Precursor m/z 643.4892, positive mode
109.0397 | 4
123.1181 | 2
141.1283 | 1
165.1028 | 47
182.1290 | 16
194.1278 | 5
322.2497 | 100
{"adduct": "[2M+H]+", "formula": "C18H31N3O2", "rdbe": "5", "smiles": "CCC(C)n1nc(C(=O)NCC2CCCOC2C(C)C)cc1C", "name": "1-(butan-2-yl)-5-methyl-N-{[2-(propan-2-yl)oxan-3-yl]methyl}-1H-pyrazole-3-carboxamide", "instrument": "Bruker timsTOF Pro 2", "collision_energy": "stepped 20/40/60 eV", "ccs": "268.4"}
